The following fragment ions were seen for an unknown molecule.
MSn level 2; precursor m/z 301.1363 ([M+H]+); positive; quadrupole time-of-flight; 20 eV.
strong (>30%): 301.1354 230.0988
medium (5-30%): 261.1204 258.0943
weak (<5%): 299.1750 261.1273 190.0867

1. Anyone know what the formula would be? C14H18F2N2O3
2. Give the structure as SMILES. CC(N)C(=O)N1CCOC(c2cccc(OC(F)F)c2)C1
